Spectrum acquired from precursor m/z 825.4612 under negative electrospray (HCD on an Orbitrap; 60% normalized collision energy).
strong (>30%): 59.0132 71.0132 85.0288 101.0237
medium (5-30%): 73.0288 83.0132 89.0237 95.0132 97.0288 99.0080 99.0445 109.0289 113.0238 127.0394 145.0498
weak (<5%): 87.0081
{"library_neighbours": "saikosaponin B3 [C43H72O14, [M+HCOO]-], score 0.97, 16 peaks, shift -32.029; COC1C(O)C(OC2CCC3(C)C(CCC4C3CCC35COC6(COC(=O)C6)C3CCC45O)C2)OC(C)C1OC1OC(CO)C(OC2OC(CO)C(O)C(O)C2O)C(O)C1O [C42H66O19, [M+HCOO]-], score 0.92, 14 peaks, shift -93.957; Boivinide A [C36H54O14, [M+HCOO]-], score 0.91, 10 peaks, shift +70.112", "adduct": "[M+HCOO]-", "formula": "C42H68O13", "fragments": "113.0238 C5H5O3-, 101.0237 C4H5O3-, 89.0237 C3H5O3-, 85.0288 C4H5O2-, 83.0132 C4H3O2-, 73.0288 C3H5O2-, 71.0132 C3H3O2-, 59.0132 C2H3O2-", "diagnostic_ions": "113.0238 = hexuronic-acid or hexose ring fragment; 59.0132 = acetate or sugar cross-ring ion", "np_class": "Terpenoids / Triterpenoids", "smiles": "CC1OC(OC2CCC3(C)C(CCC4(C)C3C=CC3=C5CC(C)(C)CCC5(CO)C(O)CC34C)C2(C)CO)C(O)C(OC2OC(CO)C(O)C(O)C2O)C1O", "name": "saikosaponin B", "main_family": "Apiaceae"}
